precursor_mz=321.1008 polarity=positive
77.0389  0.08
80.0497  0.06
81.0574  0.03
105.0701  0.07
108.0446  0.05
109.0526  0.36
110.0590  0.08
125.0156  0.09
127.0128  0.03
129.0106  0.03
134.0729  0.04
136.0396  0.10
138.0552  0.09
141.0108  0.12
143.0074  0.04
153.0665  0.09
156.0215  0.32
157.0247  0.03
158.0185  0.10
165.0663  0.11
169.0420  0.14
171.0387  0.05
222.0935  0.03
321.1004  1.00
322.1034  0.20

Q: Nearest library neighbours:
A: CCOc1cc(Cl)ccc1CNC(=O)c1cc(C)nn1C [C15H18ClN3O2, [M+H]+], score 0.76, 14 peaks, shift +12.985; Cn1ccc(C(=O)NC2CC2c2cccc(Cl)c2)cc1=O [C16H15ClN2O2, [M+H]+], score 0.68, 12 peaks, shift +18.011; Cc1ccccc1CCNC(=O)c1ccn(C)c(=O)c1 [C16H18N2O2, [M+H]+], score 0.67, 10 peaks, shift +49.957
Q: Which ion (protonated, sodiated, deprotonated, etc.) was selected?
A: [M+H]+
Q: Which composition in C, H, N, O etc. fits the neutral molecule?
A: C16H17ClN2O3
Q: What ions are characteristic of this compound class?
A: 125.0156 = chlorobenzyl; 77.0389 = phenyl
Q: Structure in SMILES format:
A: CCOc1cc(Cl)ccc1CNC(=O)c1ccc(=O)n(C)c1
Q: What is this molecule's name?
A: N-[(4-chloro-2-ethoxyphenyl)methyl]-1-methyl-6-oxo-1,6-dihydropyridine-3-carboxamide
Q: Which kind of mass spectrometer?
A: Bruker timsTOF Pro 2
Q: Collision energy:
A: stepped 20/40/60 eV
Q: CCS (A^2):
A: 184.2
